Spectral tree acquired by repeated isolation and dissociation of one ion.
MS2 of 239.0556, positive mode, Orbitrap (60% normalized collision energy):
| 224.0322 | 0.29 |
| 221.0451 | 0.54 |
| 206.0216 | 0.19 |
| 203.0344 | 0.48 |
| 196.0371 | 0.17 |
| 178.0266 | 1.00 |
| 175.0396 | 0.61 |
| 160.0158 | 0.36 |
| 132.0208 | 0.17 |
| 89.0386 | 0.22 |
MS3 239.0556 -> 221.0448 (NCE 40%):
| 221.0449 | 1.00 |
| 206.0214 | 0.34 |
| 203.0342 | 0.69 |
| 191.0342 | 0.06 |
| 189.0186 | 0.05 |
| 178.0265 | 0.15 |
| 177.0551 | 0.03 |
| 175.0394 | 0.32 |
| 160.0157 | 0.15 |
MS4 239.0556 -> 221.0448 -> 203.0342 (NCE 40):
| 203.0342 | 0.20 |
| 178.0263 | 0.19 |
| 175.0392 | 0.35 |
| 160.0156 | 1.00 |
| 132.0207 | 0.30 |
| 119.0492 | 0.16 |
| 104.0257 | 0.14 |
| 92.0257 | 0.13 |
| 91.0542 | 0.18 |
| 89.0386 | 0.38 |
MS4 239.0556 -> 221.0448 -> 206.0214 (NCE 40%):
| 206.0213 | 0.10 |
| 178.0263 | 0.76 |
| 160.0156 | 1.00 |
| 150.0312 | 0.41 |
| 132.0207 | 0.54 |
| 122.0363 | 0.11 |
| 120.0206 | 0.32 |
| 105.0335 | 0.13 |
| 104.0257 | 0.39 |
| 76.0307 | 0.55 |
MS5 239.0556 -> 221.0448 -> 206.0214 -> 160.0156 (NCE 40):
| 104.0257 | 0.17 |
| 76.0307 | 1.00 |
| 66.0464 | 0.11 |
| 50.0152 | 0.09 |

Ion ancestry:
C11H11O6+ -(H2O)-> C11H9O5+ -(H2O)-> C11H7O4+
C11H11O6+ -(H2O)-> C11H9O5+ -(CH3)-> C10H6O5+ -(CH2O2)-> C9H4O3+
ADDUCT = [M+H]+
FORMULA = C11H10O6
SMILES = c1(C(=O)O)c(OC)cc2c(c1O)C(=O)OCC2
